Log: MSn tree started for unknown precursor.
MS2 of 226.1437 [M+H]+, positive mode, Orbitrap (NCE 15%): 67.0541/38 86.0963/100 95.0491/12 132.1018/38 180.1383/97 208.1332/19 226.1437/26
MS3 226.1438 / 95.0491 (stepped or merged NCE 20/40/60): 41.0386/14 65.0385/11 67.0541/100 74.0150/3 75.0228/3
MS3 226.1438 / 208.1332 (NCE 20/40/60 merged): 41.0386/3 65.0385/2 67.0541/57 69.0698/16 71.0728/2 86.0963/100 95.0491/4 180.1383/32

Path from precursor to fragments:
C12H20NO3+, minus C6H13NO2 gives C6H7O+
C12H20NO3+, minus H2O gives C12H18NO2+
formula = C12H19NO3
smiles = CC(C)(C)C(NC(=O)C1CC=CC1)C(=O)O
name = 2-(Cyclopent-3-ene-1-carboxamido)-3,3-dimethylbutanoic acid
